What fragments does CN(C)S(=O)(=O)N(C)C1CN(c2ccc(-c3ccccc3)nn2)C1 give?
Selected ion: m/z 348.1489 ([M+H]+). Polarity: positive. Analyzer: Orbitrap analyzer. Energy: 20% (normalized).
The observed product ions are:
184.0872 103
197.0948 43
210.1028 59
348.1489 999
